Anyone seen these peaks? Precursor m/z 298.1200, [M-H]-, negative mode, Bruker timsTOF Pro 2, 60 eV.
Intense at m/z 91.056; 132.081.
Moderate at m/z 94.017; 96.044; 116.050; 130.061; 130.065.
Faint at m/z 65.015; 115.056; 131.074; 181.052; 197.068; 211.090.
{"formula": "C16H17N3O3", "fragments": "132.081 C9H10N-, 130.065 C9H8N-, 91.056 C7H7-", "smiles": "CCn1cc(C(=O)Nc2ccc(C3CC3C(=O)O)cc2)cn1"}
